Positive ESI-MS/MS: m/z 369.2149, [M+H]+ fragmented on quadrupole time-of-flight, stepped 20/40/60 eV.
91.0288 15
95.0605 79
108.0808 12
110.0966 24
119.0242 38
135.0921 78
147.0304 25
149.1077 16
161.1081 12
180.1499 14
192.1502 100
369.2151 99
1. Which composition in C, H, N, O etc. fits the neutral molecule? C18H24N8O
2. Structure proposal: CN(CC1CCCN(C)C1c1cnn(C)c1)C(=O)c1cnc2[nH]nnc2c1
